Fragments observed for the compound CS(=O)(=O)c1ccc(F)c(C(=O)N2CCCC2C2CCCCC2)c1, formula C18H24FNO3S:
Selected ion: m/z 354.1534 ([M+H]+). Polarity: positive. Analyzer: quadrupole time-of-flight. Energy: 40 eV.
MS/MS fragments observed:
218.029:8[C8H9FNO3S+] 201.002:100[C8H6FO3S+] 122.017:3[C7H3FO+] 95.086:7[C7H11+] 81.071:4[C6H9+]
